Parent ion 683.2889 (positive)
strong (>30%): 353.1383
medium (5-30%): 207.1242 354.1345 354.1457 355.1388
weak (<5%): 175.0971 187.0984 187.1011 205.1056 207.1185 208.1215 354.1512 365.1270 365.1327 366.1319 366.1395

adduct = [2M+Na]+
neutral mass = 330.1492
formula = C17H19FN4O2
smiles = NC(=O)C(CNC(=O)c1cc(C2CC2)[nH]n1)Cc1ccc(F)cc1
instrument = Bruker timsTOF Pro 2
collision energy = 60 eV
ccs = 271.8
